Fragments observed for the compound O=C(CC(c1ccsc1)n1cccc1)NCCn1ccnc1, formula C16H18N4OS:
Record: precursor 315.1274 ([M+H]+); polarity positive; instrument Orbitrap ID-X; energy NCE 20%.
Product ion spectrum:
ABUNDANT [>30%]: 162.0372 / 180.0479 / 247.0901 / 315.1276
LESS ABUNDANT [5-30%]: 69.0446
LOW ABUNDANCE [<5%]: 86.0599
